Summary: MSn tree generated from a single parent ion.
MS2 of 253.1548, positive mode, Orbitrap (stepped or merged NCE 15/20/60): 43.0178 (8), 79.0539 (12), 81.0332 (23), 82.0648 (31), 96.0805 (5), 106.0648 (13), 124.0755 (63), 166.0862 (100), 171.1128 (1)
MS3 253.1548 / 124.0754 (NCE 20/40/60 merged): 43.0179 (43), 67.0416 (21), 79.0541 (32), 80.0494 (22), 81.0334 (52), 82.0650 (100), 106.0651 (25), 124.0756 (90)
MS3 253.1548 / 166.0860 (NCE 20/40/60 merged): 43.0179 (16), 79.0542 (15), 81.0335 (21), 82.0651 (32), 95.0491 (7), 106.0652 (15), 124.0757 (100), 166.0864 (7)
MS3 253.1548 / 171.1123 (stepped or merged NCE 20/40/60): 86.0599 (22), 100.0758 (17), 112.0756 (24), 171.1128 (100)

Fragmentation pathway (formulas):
C13H21N2O3+, minus C6H11NO2 gives C7H10NO+
C13H21N2O3+, minus C4H9NO gives C9H12NO2+
C13H21N2O3+, minus C5H6O gives C8H15N2O2+
Precursor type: [M+H]+. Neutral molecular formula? C13H20N2O3. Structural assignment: N1(C(CNC(C)=O)c2ccc(C)o2)CCOCC1.
